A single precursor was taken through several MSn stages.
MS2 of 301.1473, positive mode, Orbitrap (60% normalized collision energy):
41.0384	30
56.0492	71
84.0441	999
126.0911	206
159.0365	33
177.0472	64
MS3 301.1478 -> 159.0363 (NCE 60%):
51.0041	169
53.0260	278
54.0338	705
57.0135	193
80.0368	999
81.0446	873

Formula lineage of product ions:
C13H19F2N4O2+ -(C7H14N2O)-> C6H5F2N2O+
adduct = [M+H]+
formula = C13H18F2N4O2
smiles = CC(C)N1CC(NC(=O)c2cc(C(F)F)n(C)n2)CC1=O
